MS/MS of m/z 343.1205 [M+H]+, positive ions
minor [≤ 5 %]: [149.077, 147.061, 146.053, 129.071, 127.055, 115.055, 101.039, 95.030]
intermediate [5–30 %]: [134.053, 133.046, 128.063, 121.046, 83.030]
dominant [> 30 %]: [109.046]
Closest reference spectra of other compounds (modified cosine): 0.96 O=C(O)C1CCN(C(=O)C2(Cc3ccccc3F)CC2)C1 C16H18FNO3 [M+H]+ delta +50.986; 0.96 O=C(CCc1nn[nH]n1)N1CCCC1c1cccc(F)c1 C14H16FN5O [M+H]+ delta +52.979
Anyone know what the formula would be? C17H15FN4O3
Elemental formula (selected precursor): C17H16FN4O3+
Structurally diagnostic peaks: 109.046 = fluorobenzyl
How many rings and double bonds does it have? 12
Propose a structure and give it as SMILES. Cn1cc(-c2noc(C3(Cc4ccc(F)cc4)CC3)n2)c(=O)[nH]c1=O
MS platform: Bruker timsTOF Pro 2
Collision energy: 60 eV
CCS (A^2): 176.0
